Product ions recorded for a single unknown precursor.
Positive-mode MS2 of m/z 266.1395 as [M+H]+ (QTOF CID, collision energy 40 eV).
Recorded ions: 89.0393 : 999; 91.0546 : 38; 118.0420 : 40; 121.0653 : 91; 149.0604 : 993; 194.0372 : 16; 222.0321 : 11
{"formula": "C14H19NO4", "groups": "carboxylic acid, amide, methoxy, benzene ring", "smiles": "CCN(CCC(=O)O)C(=O)c1ccc(COC)cc1"}
